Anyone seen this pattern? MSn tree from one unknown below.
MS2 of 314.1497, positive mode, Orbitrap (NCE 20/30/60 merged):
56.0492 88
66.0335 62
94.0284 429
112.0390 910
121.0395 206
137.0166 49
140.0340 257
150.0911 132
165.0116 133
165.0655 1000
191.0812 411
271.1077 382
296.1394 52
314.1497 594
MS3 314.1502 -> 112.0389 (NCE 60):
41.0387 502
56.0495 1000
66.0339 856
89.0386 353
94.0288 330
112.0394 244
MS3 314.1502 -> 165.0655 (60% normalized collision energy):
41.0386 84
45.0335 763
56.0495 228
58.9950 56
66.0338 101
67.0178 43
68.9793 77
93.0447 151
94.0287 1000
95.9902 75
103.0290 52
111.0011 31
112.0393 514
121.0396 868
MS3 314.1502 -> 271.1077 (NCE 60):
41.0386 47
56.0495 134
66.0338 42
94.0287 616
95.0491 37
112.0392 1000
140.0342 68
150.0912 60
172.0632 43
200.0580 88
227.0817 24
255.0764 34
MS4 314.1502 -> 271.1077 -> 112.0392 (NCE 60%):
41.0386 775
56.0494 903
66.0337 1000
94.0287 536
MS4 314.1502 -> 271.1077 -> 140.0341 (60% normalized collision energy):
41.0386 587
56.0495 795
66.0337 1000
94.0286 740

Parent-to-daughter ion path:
C17H20N3O3+ -(C9H11NO)-> C8H9N2O2+
C17H20N3O3+ -(C2H5N)-> C15H15N2O3+
How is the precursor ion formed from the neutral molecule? [M+H]+
Predicted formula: C17H19N3O3
Write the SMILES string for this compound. C1CN(c2cccc(OC)c2)CCN1C(=O)c1cccc(=O)[nH]1
